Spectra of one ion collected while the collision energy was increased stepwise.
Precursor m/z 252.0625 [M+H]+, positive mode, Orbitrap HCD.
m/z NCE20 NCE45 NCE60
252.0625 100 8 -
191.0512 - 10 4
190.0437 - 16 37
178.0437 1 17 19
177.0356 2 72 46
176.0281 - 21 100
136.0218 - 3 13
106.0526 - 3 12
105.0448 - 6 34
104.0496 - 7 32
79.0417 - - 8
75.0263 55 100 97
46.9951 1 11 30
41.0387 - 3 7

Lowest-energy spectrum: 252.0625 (C11H14N3S2+) on top. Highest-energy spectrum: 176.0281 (C8H6N3S+) on top.
fragments	190.0437 C9H8N3S+; 178.0437 C8H8N3S+; 177.0356 C8H7N3S+; 176.0281 C8H6N3S+; 75.0263 C3H7S+; 46.9951 CH3S+
formula	C11H13N3S2
smiles	CSCCNc1nc(-c2cccnc2)cs1
